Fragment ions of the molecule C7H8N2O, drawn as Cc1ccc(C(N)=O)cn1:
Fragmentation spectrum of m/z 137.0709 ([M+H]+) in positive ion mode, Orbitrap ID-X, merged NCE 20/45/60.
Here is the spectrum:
53.0383:74 65.0382:46 67.0539:35 78.0334:35 86.0032:63 92.0491:74 93.0569:42 94.0647:371 96.0440:85 110.0596:206 137.0706:999
